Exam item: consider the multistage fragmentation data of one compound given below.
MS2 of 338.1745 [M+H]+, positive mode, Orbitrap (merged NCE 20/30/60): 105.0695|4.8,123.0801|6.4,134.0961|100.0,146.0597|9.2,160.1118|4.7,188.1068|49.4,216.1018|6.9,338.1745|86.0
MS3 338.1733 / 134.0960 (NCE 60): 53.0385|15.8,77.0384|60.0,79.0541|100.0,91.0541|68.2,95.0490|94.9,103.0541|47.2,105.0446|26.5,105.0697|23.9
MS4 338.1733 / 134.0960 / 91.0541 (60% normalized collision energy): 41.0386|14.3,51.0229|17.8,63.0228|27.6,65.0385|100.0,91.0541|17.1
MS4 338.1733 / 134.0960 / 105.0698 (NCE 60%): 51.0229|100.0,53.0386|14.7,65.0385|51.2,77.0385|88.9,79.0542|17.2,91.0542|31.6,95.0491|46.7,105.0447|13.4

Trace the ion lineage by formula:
C21H24NO3+, minus C12H12O3 gives C9H12N+, minus C2H5N gives C7H7+
C21H24NO3+, minus C12H12O3 gives C9H12N+, minus CH3N gives C8H9+
{"formula": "C21H23NO3", "smiles": "Cc1ccc(OC(=O)C2CC(=O)N(c3ccc(C)c(C)c3)C2)cc1C", "name": "3,4-dimethylphenyl 1-(3,4-dimethylphenyl)-5-oxo-3-pyrrolidinecarboxylate"}
